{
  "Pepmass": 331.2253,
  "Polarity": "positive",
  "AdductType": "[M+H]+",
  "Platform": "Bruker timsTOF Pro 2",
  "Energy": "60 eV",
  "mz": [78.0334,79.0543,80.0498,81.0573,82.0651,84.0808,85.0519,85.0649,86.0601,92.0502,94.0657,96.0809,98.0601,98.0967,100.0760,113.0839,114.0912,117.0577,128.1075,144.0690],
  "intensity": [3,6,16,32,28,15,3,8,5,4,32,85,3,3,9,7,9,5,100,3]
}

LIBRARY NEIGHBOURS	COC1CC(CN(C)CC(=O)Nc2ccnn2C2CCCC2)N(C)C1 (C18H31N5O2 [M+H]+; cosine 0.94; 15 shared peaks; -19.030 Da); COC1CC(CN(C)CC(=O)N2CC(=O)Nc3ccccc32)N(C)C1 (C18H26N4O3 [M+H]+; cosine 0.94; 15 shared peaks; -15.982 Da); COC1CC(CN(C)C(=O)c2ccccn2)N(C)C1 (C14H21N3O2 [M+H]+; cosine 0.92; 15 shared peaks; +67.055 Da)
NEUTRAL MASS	330.2168
FORMULA	C17H26N6O
SMILES	COC1CC(CN(C)Cc2cn(Cc3cccnc3)nn2)N(C)C1
